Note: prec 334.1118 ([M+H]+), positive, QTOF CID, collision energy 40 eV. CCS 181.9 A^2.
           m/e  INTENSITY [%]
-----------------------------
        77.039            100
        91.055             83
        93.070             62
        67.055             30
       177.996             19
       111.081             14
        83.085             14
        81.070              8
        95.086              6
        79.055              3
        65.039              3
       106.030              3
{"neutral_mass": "333.1035", "candidate_formulas": "C15H13F2N5O2 (+2.4 ppm), C17H19NO4S (+3.1 ppm), C9H15F4N5O4 (-4.5 ppm); 67 CHNOPSFCl formulas within 10 ppm", "formula": "C17H19NO4S", "smiles": "CCOC1CC(OC(=O)c2csc(-c3ccco3)n2)C12CCC2"}
